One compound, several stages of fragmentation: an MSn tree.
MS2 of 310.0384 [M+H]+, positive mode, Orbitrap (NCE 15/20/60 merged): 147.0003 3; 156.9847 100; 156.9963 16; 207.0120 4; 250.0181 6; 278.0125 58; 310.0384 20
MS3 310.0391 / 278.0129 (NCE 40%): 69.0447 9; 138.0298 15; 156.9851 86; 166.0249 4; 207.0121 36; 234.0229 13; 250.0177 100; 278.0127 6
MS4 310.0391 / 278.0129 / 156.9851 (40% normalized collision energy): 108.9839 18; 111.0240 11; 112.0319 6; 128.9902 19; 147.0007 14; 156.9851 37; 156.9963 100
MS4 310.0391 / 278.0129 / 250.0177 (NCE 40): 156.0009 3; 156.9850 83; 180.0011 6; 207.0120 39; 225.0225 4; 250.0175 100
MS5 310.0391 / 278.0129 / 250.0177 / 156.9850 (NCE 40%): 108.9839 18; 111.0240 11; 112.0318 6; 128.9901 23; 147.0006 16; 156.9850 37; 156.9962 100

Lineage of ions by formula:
C13H10ClFN3O3+, minus CH4O gives C12H6ClFN3O2+, minus C5H3N3O gives C7H3ClFO+
C13H10ClFN3O3+, minus CH4O gives C12H6ClFN3O2+, minus CO gives C11H6ClFN3O+, minus C4H3N3 gives C7H3ClFO+
Question: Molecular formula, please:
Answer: C13H9ClFN3O3
Question: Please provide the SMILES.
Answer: COC(=O)c1nccnc1NC(=O)c1cc(Cl)ccc1F
